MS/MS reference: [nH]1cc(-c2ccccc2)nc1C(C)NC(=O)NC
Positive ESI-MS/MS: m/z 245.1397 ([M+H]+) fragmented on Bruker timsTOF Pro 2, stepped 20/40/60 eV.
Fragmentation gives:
intense at m/z 91.055; 118.066; 171.092.
moderate at m/z 117.058; 214.098.
faint at m/z 188.119.
Ion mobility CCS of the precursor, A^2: 158.1
